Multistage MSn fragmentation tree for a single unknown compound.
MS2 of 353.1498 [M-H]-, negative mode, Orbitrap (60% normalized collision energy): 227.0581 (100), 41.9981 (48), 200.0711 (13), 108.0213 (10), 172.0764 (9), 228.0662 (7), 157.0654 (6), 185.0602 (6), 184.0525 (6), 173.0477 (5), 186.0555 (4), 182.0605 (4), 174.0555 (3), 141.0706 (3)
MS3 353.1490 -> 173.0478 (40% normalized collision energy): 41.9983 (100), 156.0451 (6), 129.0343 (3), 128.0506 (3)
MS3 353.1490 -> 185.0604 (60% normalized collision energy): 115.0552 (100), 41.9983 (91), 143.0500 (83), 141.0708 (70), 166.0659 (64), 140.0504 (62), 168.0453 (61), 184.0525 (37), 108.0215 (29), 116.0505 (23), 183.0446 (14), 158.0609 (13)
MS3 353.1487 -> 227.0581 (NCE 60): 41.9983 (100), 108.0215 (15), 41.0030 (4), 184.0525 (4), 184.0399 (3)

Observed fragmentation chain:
C20H21N2O4- -(C10H14NO2)-> C10H7NO2-
C20H21N2O4- -(C8H12N2O2)-> C12H9O2-
C20H21N2O4- -(C7H12NO)-> C13H9NO3-
Q: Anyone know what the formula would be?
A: C20H22N2O4
Q: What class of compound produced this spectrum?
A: Benzene and substituted derivatives / Biphenyls and derivatives
Q: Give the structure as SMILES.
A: NC(=O)c1cccc(-c2cc(OC(=O)NC3CCCCC3)ccc2O)c1
